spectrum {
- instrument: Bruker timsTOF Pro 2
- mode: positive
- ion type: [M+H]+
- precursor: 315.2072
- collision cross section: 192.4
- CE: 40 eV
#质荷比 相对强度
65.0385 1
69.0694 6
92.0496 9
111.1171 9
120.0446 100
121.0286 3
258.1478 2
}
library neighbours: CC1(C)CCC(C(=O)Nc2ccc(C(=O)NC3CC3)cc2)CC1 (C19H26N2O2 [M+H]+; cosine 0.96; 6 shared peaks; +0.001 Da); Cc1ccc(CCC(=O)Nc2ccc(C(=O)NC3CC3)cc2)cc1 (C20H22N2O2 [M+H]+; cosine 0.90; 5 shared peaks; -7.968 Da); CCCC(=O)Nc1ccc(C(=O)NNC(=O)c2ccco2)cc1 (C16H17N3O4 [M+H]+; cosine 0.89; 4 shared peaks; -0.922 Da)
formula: C19H26N2O2
precursor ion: C19H27N2O2+
fragments: 120.0446 C7H6NO+, 111.1171 C8H15+, 92.0496 C6H6N+
smiles: CC1(C)CCCC(C(=O)Nc2ccc(C(=O)NC3CC3)cc2)C1
name: N-cyclopropyl-4-(3,3-dimethylcyclohexaneamido)benzamide
